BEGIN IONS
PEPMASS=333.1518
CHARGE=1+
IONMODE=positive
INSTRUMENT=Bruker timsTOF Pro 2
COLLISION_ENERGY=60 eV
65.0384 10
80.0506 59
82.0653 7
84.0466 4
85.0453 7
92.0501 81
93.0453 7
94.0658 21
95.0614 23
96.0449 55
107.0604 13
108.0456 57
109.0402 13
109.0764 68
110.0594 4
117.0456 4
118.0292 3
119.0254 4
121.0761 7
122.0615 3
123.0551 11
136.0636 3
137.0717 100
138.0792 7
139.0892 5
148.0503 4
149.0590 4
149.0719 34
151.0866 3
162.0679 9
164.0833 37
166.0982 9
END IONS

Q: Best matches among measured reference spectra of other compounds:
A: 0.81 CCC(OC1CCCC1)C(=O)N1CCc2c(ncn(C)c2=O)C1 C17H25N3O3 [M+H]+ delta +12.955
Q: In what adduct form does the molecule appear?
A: [M+H]+
Q: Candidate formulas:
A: C12H24N6OS2 (-2.3 ppm), C14H19F3N4O2 (-4.5 ppm), C19H21FO4 (+6.4 ppm), C15H20N6OS (+7.8 ppm); 52 CHNOPSFCl formulas within 10 ppm
Q: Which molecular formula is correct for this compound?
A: C14H19F3N4O2
Q: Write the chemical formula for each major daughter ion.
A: 109.0764 C6H9N2+, 109.0402 C5H5N2O+, 96.0449 C5H6NO+
Q: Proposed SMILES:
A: CC(C)C(NC(=O)N1CCc2c(ncn(C)c2=O)C1)C(F)(F)F
